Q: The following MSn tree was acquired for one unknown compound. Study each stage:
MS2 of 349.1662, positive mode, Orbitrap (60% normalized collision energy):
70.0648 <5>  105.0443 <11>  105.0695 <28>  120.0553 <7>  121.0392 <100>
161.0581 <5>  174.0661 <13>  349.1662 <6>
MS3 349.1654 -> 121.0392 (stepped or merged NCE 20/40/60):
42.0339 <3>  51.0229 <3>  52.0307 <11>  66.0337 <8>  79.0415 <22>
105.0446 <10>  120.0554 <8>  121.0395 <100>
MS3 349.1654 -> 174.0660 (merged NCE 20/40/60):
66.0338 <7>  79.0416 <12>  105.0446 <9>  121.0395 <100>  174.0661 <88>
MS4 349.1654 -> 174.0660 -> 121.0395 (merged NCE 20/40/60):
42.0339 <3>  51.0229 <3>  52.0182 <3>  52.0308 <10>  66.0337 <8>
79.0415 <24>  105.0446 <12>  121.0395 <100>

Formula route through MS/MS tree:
C20H21N4O2+ -(C14H16N2O)-> C6H5N2O+
C20H21N4O2+ -(C11H13NO)-> C9H8N3O+ -(C3H3N)-> C6H5N2O+
What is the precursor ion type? [M+H]+. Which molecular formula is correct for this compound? C20H20N4O2. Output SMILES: Cc1ccccc1CC(=O)N1CCC(c2nc(-c3ccncc3)no2)C1. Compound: 2-(2-METHYLPHENYL)-1-{3-[3-(PYRIDIN-4-YL)-1,2,4-OXADIAZOL-5-YL]PYRROLIDIN-1-YL}ETHAN-1-ONE.
